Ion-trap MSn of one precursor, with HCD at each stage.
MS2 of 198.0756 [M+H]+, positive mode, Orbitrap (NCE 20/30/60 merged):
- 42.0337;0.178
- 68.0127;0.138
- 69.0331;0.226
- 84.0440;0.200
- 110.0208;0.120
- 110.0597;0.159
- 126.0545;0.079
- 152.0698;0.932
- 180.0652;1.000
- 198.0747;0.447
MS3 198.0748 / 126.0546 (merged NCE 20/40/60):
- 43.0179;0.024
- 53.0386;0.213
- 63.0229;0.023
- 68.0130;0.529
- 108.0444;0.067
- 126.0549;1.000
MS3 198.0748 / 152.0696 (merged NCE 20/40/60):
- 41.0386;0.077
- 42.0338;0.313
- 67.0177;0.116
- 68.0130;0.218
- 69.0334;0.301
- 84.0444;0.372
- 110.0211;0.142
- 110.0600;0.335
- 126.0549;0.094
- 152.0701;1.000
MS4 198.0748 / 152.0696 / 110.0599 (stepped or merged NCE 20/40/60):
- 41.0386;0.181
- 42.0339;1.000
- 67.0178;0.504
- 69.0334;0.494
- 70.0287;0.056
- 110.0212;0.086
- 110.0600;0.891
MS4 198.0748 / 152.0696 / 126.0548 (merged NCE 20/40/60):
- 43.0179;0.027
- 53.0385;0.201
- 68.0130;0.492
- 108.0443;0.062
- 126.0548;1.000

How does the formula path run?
C9H12NO4+, minus C3H4O2 gives C6H8NO2+
C9H12NO4+, minus CH2O2 gives C8H10NO2+, minus C2H2O gives C6H8NO+
C9H12NO4+, minus CH2O2 gives C8H10NO2+, minus C2H2 gives C6H8NO2+
So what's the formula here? C9H11NO4. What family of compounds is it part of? Organic acids and derivatives / Carboxylic acids and derivatives. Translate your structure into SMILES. Cc1cc(O)cc(=O)n1C(C)C(=O)O.
